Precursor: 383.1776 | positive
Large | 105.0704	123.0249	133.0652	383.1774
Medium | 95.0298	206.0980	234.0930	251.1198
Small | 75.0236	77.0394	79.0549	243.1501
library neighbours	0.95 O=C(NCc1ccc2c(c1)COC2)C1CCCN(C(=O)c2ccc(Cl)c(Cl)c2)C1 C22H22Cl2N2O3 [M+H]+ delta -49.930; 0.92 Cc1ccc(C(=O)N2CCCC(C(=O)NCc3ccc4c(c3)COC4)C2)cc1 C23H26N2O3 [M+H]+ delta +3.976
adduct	[M+H]+
formula	C22H23FN2O3
fragments	234.0930 C13H13FNO2+, 133.0652 C9H9O+, 123.0249 C7H4FO+, 105.0704 C8H9+, 95.0298 C6H4F+
groups	amide; benzene ring; piperidine; aryl fluoride
smiles	O=C(NCc1ccc2c(c1)COC2)C1CCCN(C(=O)c2ccc(F)cc2)C1
name	N-[(1,3-dihydro-2-benzofuran-5-yl)methyl]-1-(4-fluorobenzoyl)piperidine-3-carboxamide
instrument	Bruker timsTOF Pro 2
collision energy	stepped 20/40/60 eV
ccs	194.3
